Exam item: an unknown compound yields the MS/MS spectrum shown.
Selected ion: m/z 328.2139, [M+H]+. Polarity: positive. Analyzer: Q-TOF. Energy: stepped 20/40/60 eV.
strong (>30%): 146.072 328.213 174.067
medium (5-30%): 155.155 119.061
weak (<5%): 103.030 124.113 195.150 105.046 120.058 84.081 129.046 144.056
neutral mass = 327.2059
fragments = 174.067 C9H8N3O+, 155.155 C9H19N2+, 146.072 C8H8N3+
formula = C18H25N5O
groups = amide; tertiary amine; aniline nitrogen; nitrile; pyridine; pyrrolidine
smiles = CN(CC(=O)N1CCCC1C1CCCN1C)c1ccc(C#N)cn1
